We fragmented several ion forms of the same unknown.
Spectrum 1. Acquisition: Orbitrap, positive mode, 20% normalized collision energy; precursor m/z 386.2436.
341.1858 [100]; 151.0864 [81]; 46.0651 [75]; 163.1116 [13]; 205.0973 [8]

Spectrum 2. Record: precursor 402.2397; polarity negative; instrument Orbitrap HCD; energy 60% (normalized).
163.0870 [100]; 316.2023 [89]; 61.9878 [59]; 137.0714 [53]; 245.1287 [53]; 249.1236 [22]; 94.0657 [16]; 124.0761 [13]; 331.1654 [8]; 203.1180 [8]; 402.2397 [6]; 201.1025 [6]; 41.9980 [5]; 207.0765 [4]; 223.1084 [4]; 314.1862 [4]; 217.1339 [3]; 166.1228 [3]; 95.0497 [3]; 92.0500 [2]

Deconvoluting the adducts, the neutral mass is 403.2469 from 386.2436 as [M+H-H2O]+, 403.2470 from 402.2397 as [M-H]-.
formula	C22H33N3O4
fragments	from the [M+H-H2O]+ precursor, 205.0973 C11H13N2O2+, 163.1116 C11H15O+, 151.0864 C8H11N2O+
name	PROPAN-2-YL 2,4-DIMETHYL-5-{4-[2-OXO-2-(PYRROLIDIN-1-YL)ETHYL]PIPERIDINE-1-CARBONYL}-1H-PYRROLE-3-CARBOXYLATE
smiles	Cc1[nH]c(C(=O)N2CCC(CC(=O)N3CCCC3)CC2)c(C)c1C(=O)OC(C)C
